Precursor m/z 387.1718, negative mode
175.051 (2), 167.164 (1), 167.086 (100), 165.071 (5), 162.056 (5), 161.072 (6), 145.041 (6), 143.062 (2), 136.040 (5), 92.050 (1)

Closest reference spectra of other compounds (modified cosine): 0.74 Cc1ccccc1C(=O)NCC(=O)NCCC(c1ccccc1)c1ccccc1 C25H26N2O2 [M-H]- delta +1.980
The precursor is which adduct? [M-H]-
Molecular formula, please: C24H24N2O3
Proposed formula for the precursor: C24H23N2O3-
What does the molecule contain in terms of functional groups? amide; benzene ring
Write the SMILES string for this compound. CC(NC(=O)c1ccccc1OCC(N)=O)C(c1ccccc1)c1ccccc1
Which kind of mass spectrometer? Bruker timsTOF Pro 2
Collision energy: 40 eV
CCS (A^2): 196.2
